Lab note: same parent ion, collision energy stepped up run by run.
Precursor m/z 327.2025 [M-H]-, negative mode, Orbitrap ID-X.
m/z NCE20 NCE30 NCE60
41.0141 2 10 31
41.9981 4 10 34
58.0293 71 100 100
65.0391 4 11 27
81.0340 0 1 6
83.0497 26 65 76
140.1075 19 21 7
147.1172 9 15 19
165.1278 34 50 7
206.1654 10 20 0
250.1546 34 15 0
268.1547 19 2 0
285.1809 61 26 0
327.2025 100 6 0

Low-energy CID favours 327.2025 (C15H27N4O4-), whereas high-energy CID favours 58.0293 (C2H4NO-).
{"formula": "C15H28N4O4", "class": "Organic acids and derivatives > Carboxylic acids and derivatives > Amino acids, peptides, and analogues", "name": "Peramivir", "smiles": "CCC(CC)C(NC(C)=O)C1C(N=C(N)N)CC(C(=O)O)C1O"}
